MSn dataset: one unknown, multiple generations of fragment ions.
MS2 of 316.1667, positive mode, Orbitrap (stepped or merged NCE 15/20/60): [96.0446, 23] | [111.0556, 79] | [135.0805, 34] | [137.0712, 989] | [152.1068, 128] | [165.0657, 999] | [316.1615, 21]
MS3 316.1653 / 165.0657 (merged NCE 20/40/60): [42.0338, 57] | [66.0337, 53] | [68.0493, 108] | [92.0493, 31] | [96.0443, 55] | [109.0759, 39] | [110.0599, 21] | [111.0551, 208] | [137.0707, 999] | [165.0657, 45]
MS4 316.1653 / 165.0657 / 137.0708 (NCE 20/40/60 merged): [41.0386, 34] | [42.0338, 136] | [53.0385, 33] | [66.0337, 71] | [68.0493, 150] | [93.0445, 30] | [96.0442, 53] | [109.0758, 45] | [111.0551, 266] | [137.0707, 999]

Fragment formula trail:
C17H22N3O3+, minus C9H13NO gives C8H9N2O2+, minus CO gives C7H9N2O+
adduct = [M+H]+
formula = C17H21N3O3
smiles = COc1ccccc1CCNC(=O)C(C)n1nc(C)ccc1=O
